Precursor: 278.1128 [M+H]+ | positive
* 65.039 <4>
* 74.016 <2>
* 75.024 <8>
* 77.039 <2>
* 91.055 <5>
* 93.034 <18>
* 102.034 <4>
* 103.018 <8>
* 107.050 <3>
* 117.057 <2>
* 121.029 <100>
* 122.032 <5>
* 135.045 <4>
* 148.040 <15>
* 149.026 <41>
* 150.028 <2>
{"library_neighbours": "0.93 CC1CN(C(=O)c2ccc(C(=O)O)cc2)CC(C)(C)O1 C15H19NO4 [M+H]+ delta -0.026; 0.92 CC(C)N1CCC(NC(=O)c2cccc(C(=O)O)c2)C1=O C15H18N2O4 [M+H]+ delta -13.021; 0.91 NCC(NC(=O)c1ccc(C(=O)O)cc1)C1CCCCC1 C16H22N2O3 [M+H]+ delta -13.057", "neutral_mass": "277.1063", "formula": "C13H15N3O4", "smiles": "NC(=O)N1CCC(NC(=O)c2cccc(C(=O)O)c2)C1", "instrument": "Bruker timsTOF Pro 2", "collision_energy": "60 eV", "ccs": "167.1"}
